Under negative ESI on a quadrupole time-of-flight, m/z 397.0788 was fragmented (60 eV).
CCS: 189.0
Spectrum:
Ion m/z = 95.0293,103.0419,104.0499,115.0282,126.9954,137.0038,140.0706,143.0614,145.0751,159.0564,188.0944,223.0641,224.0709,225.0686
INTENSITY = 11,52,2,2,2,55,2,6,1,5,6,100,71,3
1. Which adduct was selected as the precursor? [M-H]-
2. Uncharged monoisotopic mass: 398.0867
3. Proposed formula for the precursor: C18H19ClFN2O3S-
4. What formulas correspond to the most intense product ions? 223.0641 C11H12ClN2O-; 159.0564 C9H7N2O-; 143.0614 C9H7N2-
5. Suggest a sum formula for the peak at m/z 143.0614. C9H7N2-
6. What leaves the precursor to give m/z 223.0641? C7H7FO2S
7. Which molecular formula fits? C18H20ClFN2O3S
8. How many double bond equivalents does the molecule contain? 9
9. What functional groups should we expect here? tertiary amine, aniline nitrogen, sulfonamide, benzene ring, morpholine, aryl fluoride, aryl chloride
10. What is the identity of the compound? N-{4-chloro-3-[(morpholin-4-yl)methyl]phenyl}-1-(3-fluorophenyl)methanesulfonamide
11. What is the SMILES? O=S(=O)(Cc1cccc(F)c1)Nc1ccc(Cl)c(CN2CCOCC2)c1
